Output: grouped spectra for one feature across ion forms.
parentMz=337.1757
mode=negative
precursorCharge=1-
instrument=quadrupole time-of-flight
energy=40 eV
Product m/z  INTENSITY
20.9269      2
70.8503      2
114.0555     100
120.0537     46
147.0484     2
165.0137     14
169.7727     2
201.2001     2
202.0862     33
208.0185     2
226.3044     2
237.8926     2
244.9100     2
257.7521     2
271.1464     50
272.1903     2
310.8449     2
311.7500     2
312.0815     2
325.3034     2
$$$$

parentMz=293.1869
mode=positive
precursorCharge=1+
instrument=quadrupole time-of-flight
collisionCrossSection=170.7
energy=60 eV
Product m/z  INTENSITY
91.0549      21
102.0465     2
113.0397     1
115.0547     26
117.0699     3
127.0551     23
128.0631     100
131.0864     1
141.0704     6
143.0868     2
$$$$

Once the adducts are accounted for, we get 292.1775 from 337.1757 as [M+HCOO]-; 292.1796 from 293.1869 as [M+H]+.
Neutral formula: C16H24N2O3. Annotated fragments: from the [M+HCOO]- precursor, 202.0862 C12H12NO2-; 114.0555 C5H8NO2-. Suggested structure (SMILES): C1(CNC(=O)NC(CC)CO)CCOC1c1ccccc1.
